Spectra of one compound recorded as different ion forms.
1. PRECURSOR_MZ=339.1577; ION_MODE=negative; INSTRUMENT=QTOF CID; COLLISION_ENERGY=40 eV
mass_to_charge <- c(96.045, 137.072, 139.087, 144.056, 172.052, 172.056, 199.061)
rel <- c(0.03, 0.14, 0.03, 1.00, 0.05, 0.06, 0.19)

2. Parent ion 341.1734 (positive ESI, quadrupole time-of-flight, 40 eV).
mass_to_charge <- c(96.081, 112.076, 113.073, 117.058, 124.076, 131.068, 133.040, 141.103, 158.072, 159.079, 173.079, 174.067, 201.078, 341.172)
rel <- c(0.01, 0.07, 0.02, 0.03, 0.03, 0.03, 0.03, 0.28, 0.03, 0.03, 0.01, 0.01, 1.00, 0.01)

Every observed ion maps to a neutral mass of 340.1650 from 339.1577 as [M-H]-, 340.1661 from 341.1734 as [M+H]+.
{"formula": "C17H20N6O2", "fragments": "from the [M-H]- precursor, 199.061 C10H7N4O-; 144.056 C8H6N3-; 137.072 C7H9N2O-", "smiles": "O=C1CC2(CCN(C(=O)NCc3ccnc(-n4cccn4)c3)C2)CN1", "name": "8-oxo-N-{[2-(1H-pyrazol-1-yl)pyridin-4-yl]methyl}-2,7-diazaspiro[4.4]nonane-2-carboxamide"}
